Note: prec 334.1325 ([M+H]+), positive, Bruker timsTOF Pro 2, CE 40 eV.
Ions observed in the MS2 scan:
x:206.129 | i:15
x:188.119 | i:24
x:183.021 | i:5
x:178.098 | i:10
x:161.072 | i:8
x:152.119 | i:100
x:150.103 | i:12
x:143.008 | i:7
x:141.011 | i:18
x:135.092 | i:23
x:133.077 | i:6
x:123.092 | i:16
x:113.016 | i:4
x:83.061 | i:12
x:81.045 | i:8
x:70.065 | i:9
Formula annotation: C17H20ClN3O2
Any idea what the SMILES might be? O=C(CCOc1ccccc1Cl)N1CCCC(c2ccn[nH]2)C1
